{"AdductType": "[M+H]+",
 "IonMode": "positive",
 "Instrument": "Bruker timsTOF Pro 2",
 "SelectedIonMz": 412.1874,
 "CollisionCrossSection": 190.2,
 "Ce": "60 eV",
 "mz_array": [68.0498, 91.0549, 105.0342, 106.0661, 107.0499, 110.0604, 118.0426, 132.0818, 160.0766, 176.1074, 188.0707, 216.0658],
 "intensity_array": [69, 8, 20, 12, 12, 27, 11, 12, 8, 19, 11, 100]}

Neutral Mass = 411.1794
Precursor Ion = C22H26N3O5+
Fragments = 216.0658 C12H10NO3+, 110.0604 C6H8NO+, 68.0498 C4H6N+
Diagnostic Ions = 105.0342 = benzoyl; 91.0549 = benzyl/tropylium
Formula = C22H25N3O5
Rdbe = 12
Groups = amide, imide, benzene ring, pyrrolidine
Smiles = Cc1noc(C)c1COC1CCN(C(=O)c2ccc(CN3C(=O)CCC3=O)cc2)C1
Name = 1-[(4-{3-[(3,5-dimethyl-1,2-oxazol-4-yl)methoxy]pyrrolidine-1-carbonyl}phenyl)methyl]pyrrolidine-2,5-dione
